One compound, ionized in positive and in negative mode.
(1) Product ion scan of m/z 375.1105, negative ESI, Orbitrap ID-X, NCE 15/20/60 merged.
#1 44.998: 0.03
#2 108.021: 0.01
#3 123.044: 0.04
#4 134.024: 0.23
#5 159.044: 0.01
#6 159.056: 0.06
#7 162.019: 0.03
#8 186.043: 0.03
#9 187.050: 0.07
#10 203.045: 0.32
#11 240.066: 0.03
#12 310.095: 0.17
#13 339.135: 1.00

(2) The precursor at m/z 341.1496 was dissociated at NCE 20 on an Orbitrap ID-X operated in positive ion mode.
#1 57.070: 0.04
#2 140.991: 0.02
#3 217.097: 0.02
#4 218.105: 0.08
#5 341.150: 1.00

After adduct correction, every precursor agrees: 340.1411 from 375.1105 as [M+Cl]-; 340.1423 from 341.1496 as [M+H]+.
Q: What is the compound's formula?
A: C19H20N2O4
Q: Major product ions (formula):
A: from the [M+H]+ precursor, 218.105 C12H14N2O2+
Q: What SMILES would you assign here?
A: CCOc1ccc(-c2n[nH]c(C)c2Oc2cccc(OC)c2)c(O)c1
